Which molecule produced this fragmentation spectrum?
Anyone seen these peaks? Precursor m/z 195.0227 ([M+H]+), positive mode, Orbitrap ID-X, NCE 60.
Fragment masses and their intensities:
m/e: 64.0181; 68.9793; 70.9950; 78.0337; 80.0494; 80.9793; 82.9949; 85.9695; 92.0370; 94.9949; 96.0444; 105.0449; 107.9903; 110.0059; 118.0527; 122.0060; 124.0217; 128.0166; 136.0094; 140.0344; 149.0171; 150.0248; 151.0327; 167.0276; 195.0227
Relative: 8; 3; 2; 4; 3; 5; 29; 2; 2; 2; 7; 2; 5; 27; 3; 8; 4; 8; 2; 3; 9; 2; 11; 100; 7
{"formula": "C8H6N2O2S", "smiles": "Cc1nsc2ncc(C(=O)O)cc12"}
